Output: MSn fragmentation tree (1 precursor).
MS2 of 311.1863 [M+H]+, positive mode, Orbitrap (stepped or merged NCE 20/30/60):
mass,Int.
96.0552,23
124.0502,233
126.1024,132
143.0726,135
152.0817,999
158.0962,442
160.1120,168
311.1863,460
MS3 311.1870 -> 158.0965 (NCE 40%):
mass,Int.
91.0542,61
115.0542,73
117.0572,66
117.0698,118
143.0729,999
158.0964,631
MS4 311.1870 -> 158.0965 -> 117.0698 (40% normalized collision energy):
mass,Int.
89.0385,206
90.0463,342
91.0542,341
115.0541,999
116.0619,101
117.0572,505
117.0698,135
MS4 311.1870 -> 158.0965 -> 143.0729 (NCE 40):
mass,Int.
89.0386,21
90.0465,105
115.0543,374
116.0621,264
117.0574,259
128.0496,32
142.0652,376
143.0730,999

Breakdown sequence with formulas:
C18H23N4O+ -(C7H11N3O)-> C11H12N+ -(C2H3N)-> C9H9+
C18H23N4O+ -(C7H11N3O)-> C11H12N+ -(CH3)-> C10H9N+
FORMULA: C18H22N4O
SMILES: c12ccccc1n(C)cc2C(C)C(=O)Nc1cc(CC)nn1C
